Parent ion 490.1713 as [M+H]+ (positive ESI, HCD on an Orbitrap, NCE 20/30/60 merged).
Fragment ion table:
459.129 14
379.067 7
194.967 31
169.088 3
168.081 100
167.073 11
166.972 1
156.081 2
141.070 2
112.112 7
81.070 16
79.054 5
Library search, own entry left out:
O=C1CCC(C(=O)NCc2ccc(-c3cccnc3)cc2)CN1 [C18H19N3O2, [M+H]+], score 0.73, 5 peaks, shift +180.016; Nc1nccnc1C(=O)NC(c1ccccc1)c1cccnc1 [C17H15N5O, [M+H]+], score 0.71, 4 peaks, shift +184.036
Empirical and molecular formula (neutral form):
C28H28ClN3OS
Superclass/class:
Organoheterocyclic compounds > Pyridines and derivatives > Phenylpyridines
SMILES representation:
CNC1CCC(N(Cc2cccc(-c3ccncc3)c2)C(=O)c2sc3ccccc3c2Cl)CC1
